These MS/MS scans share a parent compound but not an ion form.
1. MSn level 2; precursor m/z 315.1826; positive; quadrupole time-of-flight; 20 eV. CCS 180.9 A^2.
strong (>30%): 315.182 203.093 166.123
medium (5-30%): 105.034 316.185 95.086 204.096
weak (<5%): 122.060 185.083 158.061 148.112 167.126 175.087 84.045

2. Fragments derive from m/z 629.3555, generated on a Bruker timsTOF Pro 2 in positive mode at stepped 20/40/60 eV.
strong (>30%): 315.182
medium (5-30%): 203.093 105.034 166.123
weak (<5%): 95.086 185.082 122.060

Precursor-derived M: 314.1753 from 315.1826 as [M+H]+; 314.1741 from 629.3555 as [2M+H]+.
formula: C17H22N4O2
fragments: from the [2M+H]+ precursor, 315.182 C17H23N4O2+, 203.093 C10H11N4O+, 105.034 C7H5O+, 95.086 C7H11+
name: rac-N-({1-[(1R,2R)-2-hydroxycycloheptyl]-1H-1,2,3-triazol-4-yl}methyl)benzamide
smiles: O=C(NCc1cn(C2CCCCCC2O)nn1)c1ccccc1
